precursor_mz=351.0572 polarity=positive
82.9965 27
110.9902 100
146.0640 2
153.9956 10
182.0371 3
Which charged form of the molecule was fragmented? [M+H]+. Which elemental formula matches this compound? C16H15ClN2O3S. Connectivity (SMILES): COc1ccc(Cl)c2c1N(C(=O)c1ccc(C(N)=O)s1)CCC2. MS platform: Bruker timsTOF Pro 2. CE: 60 eV. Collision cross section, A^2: 241.6.
